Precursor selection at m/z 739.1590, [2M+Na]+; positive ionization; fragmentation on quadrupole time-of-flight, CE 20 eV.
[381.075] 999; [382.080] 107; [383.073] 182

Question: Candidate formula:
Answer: C16H20Cl2N2O3
Question: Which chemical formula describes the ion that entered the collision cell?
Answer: C32H40Cl4N4NaO6+
